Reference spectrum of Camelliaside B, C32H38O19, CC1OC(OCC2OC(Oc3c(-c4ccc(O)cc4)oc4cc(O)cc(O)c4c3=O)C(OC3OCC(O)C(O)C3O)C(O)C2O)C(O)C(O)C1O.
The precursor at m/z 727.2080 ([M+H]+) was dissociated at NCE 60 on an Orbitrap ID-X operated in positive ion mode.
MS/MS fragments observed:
287.0551;100%[C15H11O6+] 97.0279;3%[C5H5O2+] 85.0279;12%[C4H5O2+] 71.0487;8%[C4H7O+] 69.0330;2%[C4H5O+] 57.0331;2%[C3H5O+]
